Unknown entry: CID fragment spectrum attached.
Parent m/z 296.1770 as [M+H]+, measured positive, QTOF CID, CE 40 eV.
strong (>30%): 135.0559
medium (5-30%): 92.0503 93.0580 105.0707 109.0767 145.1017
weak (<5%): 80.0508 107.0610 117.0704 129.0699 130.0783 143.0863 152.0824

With [M+H]+ as the ion type, we get M = 296.1770 - 1.0073 = 295.1697.
Filtering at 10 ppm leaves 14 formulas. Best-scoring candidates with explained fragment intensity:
C15H22FN3O2 +0.4 ppm, 100%
C18H21N3O +4.3 ppm, 99%
C15H25N3OS -7.1 ppm, 99%
Equal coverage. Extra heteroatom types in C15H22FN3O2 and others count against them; C18H21N3O stands (+4.3 ppm, RDBE 10).
Major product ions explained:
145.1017 C11H13+, loss of C7H9N3O
135.0559 C7H7N2O+, loss of C11H15N
130.0783 C10H10+, loss of C8H12N3O
109.0767 C6H9N2+, loss of C12H13NO
105.0707 C8H9+, loss of C10H13N3O
93.0580 C6H7N+, loss of C12H15N2O
92.0503 C6H6N+, loss of C12H16N2O
The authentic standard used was 3-(2,6-dimethyl-2,3-dihydro-1H-inden-1-yl)-1-[(pyridin-3-yl)methyl]urea, C18H21N3O, SMILES Cc1ccc2c(c1)C(NC(=O)NCc1cccnc1)C(C)C2.
Stereochemistry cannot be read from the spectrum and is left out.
